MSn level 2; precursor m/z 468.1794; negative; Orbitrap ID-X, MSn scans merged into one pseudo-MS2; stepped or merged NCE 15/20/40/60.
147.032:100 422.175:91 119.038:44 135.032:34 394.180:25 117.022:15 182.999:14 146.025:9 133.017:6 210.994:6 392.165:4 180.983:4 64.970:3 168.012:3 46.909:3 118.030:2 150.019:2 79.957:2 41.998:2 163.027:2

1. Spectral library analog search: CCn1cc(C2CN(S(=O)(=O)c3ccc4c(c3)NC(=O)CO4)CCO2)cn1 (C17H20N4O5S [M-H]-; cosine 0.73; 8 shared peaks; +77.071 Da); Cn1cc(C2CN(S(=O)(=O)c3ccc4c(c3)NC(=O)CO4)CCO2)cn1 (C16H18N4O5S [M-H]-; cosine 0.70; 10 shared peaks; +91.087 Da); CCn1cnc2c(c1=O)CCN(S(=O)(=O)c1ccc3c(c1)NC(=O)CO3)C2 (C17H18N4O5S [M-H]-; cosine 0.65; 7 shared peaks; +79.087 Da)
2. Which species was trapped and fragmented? [M+HCOO]-
3. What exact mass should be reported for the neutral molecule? 423.1828
4. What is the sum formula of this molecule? C20H29N3O5S
5. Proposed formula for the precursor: C21H30N3O7S-
6. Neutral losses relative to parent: CH2O2 (formic acid from the adduct) to 422.175
7. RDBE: 8
8. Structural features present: amide; lactam; sulfonamide; benzene ring; piperidine
9. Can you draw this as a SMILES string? CCCN(CCC)C(=O)C1CCN(S(=O)(=O)c2ccc3c(c2)NC(=O)CO3)CC1
